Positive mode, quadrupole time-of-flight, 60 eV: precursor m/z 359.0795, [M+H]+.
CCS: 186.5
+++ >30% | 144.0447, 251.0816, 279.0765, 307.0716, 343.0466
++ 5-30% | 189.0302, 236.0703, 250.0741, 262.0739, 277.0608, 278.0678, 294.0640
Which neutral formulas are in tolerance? C11H14F4N4O3S (-0.1 ppm), C18H15ClN2O4 (+0.5 ppm), C13H24Cl2N2OS2 (+4.2 ppm), C12H24ClN2O2PS2 (+4.7 ppm); 139 CHNOPSFCl formulas within 10 ppm. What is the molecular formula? C18H15ClN2O4. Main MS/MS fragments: 343.0466 C17H12ClN2O4+; 307.0716 C17H11N2O4+; 279.0765 C16H11N2O3+; 277.0608 C16H9N2O3+; 189.0302 C9H5N2O3+. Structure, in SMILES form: COc1cc2nc(C(Cl)=Cc3ccc(O)cc3)[nH]c(=O)c2cc1OC.
